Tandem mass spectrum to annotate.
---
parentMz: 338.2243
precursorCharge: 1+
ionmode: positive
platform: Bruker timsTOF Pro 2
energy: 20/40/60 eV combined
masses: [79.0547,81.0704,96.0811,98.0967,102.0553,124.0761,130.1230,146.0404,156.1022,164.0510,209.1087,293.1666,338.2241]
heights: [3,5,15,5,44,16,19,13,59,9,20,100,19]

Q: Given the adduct [M+H]+, what is the neutral mass? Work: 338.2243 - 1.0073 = 337.2170 Da.
Neutral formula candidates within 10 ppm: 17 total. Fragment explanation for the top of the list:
C19H32NO2P -0.1 ppm, 87%
C18H28FN3O2 +1.4 ppm, 96%
C13H31N5O3S +6.7 ppm, 54%
Since C18H28FN3O2 explains more fragment intensity than any rival, it was chosen (+1.4 ppm, RDBE 6).
The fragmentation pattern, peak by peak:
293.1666 C16H22FN2O2+, loss of dimethylamine or ethylamine (C2H7N)
209.1087 C11H14FN2O+, loss of C7H15NO
164.0510 C9H7FNO+, loss of C9H22N2O
156.1022 C8H14NO2+, loss of C10H15FN2
146.0404 C9H5FN+, loss of C9H24N2O2
130.1230 C7H16NO+, loss of C11H13FN2O
124.0761 C7H10NO+, loss of C11H19FN2O
98.0967 C6H12N+, loss of C12H17FN2O2
96.0811 C6H10N+, loss of C12H19FN2O2
Bond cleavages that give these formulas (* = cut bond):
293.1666 *C(CNC(=O)N1CCCC(COC)C1)c1ccc(F)cc1
209.1087 *C(=O)NCC(c1ccc(F)cc1)N(C)C
164.0510 *C(=O)NCC(*)c1ccc(F)cc1
156.1022 *C(=O)N1CCCC(COC)C1
We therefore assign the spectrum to COCC1CCCN(C(=O)NCC(c2ccc(F)cc2)N(C)C)C1, a compound of formula C18H28FN3O2.
